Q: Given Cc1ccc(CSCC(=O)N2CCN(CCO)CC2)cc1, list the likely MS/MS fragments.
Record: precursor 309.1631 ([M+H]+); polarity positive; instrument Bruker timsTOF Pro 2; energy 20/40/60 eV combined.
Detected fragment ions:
309.164/37, 203.086/5, 131.119/5, 105.071/100, 103.055/7, 79.055/7, 77.039/7
